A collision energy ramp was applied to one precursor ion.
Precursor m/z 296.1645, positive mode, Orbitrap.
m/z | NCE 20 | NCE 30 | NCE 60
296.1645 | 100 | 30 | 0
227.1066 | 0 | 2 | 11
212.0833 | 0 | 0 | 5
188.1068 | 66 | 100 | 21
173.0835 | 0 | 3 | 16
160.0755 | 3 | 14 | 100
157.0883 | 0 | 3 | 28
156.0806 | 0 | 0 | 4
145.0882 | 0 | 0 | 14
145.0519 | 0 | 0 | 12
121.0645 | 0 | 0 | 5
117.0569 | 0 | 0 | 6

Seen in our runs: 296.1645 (C19H22NO2+) tops the low-energy scan, 160.0755 (C10H10NO+) tops the high-energy scan.
Question: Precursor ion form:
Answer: [M+H-H2O]+
Question: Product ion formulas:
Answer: 227.1066 C15H15O2+, 188.1068 C12H14NO+, 173.0835 C11H11NO+, 160.0755 C10H10NO+, 157.0883 C11H11N+, 145.0882 C10H11N+, 145.0519 C9H7NO+
Question: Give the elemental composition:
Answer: C19H23NO3
Question: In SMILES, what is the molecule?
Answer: COc1ccc(C(O)(c2ccc(OC)cc2)C2CCCN2)cc1
